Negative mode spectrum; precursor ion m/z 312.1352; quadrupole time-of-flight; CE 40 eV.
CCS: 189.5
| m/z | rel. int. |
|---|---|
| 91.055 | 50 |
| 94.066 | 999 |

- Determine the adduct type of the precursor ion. [M-H]-
- Which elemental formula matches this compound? C17H19N3O3
- Can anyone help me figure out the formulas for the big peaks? 91.055 C7H7-
- Canonical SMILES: Cn1ncc(C2CC2)c1C(=O)NCCc1ccc(C(=O)O)cc1
